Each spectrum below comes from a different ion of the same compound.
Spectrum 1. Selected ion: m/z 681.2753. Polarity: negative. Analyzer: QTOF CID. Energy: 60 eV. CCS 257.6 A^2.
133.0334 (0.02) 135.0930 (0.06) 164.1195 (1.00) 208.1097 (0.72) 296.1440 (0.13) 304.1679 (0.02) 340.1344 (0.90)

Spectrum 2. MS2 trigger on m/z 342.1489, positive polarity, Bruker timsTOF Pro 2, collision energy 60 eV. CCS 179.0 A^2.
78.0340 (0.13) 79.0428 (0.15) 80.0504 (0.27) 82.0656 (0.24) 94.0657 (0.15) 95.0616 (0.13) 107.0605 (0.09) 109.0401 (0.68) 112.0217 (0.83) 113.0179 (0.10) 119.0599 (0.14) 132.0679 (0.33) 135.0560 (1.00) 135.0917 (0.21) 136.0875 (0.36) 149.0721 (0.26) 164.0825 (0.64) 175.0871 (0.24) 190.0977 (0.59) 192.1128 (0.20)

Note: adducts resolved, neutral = 341.1413 from 681.2753 as [2M-H]-, 341.1416 from 342.1489 as [M+H]+.
Elemental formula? C15H23N3O4S. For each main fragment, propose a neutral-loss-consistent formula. from the [M+H]+ precursor, 190.0977 C10H12N3O+, 164.0825 C8H10N3O+, 135.0560 C7H7N2O+, 112.0217 C5H6NS+, 109.0401 C5H5N2O+. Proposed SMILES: Cc1nc(C2CCN(S(=O)(=O)CC3CCC3)CC2)[nH]c1C(=O)O.
